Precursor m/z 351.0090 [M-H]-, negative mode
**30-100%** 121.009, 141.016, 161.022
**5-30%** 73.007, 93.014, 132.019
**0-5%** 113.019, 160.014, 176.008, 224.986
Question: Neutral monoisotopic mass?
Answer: 352.0163
Question: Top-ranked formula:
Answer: C12H11F3N2O3S2
Question: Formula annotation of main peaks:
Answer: 161.022 C7H4F3O-, 121.009 C7H2FO-, 73.007 C6H-
Question: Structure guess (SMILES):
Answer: Cc1csc(CNS(=O)(=O)c2cc(C(F)(F)F)ccc2O)n1
Question: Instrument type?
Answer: Bruker timsTOF Pro 2
Question: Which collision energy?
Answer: 60 eV
Question: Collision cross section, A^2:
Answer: 183.6
